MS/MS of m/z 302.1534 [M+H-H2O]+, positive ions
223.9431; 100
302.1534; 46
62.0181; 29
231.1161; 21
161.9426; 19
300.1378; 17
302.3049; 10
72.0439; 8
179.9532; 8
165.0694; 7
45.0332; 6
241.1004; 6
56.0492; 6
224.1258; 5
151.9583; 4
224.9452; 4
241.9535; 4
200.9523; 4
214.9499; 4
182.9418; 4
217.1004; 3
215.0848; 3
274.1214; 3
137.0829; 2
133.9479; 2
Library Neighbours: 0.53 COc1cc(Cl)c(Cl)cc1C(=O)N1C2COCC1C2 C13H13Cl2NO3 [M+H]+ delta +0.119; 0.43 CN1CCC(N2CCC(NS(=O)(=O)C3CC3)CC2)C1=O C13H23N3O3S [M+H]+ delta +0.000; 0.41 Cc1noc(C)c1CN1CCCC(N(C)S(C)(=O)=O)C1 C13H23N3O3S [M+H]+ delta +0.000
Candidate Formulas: C13H25N3O4S (+0.3 ppm), C16H22ClN5 (+1.0 ppm), C21H21NO2 (-1.7 ppm), C13H23ClFN5O (-2.6 ppm); 15 CHNOPSFCl formulas within 5 ppm
Formula: C21H21NO2
Smiles: OC1(CC#CCN2CCOCC2)c2ccccc2-c2ccccc21
Instrument: Orbitrap ID-X
Collision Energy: 20% (normalized)
